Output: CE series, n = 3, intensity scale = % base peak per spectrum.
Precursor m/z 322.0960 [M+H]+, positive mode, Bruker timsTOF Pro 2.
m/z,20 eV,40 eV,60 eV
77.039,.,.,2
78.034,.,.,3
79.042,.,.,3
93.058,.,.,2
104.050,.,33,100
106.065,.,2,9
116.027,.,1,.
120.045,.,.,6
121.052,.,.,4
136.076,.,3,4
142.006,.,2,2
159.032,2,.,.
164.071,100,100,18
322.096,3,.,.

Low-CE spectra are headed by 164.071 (C9H10NO2+); high-CE spectra are headed by 104.050 (C7H6N+).
Propose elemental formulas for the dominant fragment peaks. 164.071 C9H10NO2+, 104.050 C7H6N+. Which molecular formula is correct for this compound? C15H16ClN3O3. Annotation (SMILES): COC(=O)C(Cc1ccncc1)NC(=O)c1cc(Cl)cn1C.
